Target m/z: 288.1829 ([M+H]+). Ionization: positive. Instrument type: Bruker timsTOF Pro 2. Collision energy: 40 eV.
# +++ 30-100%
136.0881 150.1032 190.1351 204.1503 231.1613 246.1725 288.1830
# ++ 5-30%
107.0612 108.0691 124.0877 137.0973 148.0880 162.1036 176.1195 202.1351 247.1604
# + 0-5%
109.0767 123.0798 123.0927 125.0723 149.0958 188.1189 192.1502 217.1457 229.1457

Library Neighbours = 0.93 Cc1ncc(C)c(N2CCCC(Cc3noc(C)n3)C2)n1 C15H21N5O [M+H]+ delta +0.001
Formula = C15H21N5O
Smiles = Cc1cc(N2CCCC(Cc3noc(C)n3)C2)nc(C)n1
